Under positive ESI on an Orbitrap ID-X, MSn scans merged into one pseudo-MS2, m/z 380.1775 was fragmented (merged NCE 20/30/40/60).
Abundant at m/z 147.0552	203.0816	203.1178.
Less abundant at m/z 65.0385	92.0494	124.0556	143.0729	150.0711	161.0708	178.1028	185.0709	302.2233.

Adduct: [M+H]+
Candidate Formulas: C9H21F4N9O3 (-0.3 ppm), C22H22FN3O2 (+1.6 ppm), C15H30N3O4PS (+2.0 ppm), C16H24F3N3O4 (-4.4 ppm); 38 CHNOPSFCl formulas within 5 ppm
Formula: C22H22FN3O2
Smiles: O=C(CCCc1ccc2[nH]c(=O)[nH]c2c1)N1CC2(CCC2)c2c(F)cccc21
